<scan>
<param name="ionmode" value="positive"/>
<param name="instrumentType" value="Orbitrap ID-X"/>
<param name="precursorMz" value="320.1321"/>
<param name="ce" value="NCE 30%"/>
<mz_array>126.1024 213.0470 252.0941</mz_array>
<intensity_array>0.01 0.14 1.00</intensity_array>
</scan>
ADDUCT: [M+H]+
FORMULA: C15H15F2N5O
FRAGMENTS: 252.0941 C12H12F2N3O+
SMILES: CN(CCn1cccn1)C(=O)c1cccc2[nH]c(C(F)F)nc12
